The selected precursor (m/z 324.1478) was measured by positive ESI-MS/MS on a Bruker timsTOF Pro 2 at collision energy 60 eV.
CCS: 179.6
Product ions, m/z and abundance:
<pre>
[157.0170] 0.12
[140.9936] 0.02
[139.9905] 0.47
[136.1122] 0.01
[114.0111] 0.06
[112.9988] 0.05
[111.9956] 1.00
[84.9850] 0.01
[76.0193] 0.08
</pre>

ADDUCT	[M+H]+
FORMULA	C16H22ClN3O2
RDBE	7
SMILES	COC1CCN(C2CCCC2NC(=O)c2cncc(Cl)c2)C1
